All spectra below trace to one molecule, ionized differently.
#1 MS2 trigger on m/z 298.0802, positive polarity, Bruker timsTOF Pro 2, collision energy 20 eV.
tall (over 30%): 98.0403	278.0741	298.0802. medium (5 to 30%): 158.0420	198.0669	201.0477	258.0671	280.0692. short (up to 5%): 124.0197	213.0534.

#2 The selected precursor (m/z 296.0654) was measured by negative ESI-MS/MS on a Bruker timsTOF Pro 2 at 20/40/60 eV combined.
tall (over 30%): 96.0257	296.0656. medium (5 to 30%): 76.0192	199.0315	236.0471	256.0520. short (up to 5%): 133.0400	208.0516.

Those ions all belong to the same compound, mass 297.0729 from 298.0802 as [M+H]+, 297.0727 from 296.0654 as [M-H]-.
1. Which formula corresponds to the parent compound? C13H10F3N3O2
2. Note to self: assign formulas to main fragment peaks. from the [M-H]- precursor, 256.0520 C13H7FN3O2-, 236.0471 C13H6N3O2-, 199.0315 C11H4FN2O-, 96.0257 C5H3FN-, 76.0192 C5H2N-
3. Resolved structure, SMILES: O=C(Nc1cccc(OCC(F)F)n1)c1ccncc1F
